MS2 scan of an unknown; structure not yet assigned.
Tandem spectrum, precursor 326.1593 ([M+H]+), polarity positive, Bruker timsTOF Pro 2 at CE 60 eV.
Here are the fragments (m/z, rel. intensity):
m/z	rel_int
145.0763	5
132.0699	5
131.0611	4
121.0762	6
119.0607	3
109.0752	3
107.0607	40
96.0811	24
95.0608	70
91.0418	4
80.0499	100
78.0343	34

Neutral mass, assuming [M+H]+: 326.1593 - 1.0073 = 325.1520 Da.
Against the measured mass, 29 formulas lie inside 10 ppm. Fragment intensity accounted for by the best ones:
C15H18F3N5 +1.8 ppm, 100%
C12H20ClN9 -3.1 ppm, 100%
C17H19N5O2 -5.7 ppm, 100%
C12H19N7O4 +6.7 ppm, 100%
C14H20FN5O3 -9.2 ppm, 100%
Peak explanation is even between C15H18F3N5 and C12H20ClN9. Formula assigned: C15H18F3N5 (+1.8 ppm, RDBE 8).
Fragment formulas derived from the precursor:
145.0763 C9H9N2+, loss of C6H10F3N3
131.0611 C8H7N2+, loss of C7H12F3N3
121.0762 C7H9N2+, loss of C8H10F3N3
109.0752 C6H9N2+, loss of C9H10F3N3
107.0607 C6H7N2+, loss of C9H12F3N3
96.0811 C6H10N+, loss of C9H9F3N4
95.0608 C5H7N2+, loss of C10H12F3N3
80.0499 C5H6N+, loss of C10H13F3N4
78.0343 C5H4N+, loss of C10H15F3N4
Product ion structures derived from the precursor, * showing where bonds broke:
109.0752 *Cc1ccnc(N)c1
107.0607 *Cc1ccnc(N)c1
96.0811 *CN1CCCC(*)C1
95.0608 *c1ccnc(N)c1
The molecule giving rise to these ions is Nc1cc(CN2CCCC(n3ccc(C(F)(F)F)n3)C2)ccn1 (C15H18F3N5).
